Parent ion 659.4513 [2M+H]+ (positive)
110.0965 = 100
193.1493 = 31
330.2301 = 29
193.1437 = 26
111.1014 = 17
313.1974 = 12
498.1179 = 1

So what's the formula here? C18H27N5O
What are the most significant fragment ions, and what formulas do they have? 330.2301 C18H28N5O+; 193.1437 C10H17N4+; 110.0965 C7H12N+
Assigned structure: CN(Cc1ncccn1)C1CCN(C(=O)C2CCC(C3CC3)N2)C1
MS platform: Bruker timsTOF Pro 2
Collision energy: 60 eV
Collision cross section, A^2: 271.1
